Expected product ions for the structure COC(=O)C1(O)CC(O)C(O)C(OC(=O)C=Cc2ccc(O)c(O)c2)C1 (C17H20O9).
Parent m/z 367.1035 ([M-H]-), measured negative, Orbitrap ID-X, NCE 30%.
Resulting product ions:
135.0444: 5 | 161.0234: 100 | 173.0446: 2 | 367.1025: 12
